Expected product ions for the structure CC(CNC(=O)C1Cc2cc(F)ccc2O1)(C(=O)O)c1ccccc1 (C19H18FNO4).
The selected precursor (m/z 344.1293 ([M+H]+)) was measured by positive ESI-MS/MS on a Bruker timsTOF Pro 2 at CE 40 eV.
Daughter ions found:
- big peaks: 134.0969, 137.0400, 109.0451, 117.0704
- mid-size peaks: 115.0546
- small peaks: 91.0546
Collision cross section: 178.4
